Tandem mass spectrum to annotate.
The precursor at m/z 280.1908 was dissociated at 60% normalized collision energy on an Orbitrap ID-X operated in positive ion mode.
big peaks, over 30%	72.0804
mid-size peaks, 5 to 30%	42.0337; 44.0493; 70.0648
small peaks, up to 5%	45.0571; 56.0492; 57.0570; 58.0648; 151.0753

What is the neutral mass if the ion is [M+H]+? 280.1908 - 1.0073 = 279.1835 Da.
Filtering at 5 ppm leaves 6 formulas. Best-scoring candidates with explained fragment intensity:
C16H25NO3 +0.3 ppm, 100%
C14H27F2NS +1.1 ppm, 99%
C9H25N7OS -2.2 ppm, 99%
C11H26ClN5O +3.4 ppm, 100%
Candidate C16H25NO3 preferred (+0.3 ppm, RDBE 5); candidates such as C11H26ClN5O achieve the same coverage only with more heteroatom kinds.
Can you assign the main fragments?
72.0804 C4H10N+, loss of C12H16O3
70.0648 C4H8N+, loss of C12H18O3
57.0570 C3H7N+, loss of C13H19O3
45.0571 C2H7N+, loss of C14H19O3
44.0493 C2H6N+, loss of C14H20O3
42.0337 C2H4N+, loss of C14H22O3
Product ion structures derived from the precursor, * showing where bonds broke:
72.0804 *CCN(C)C
70.0648 *CCN(C)C
57.0570 *CN(C)C
Everything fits Moxisylyte, C16H25NO3, SMILES CC(=O)Oc1cc(C(C)C)c(OCCN(C)C)cc1C.
Which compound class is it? Monoterpenoids
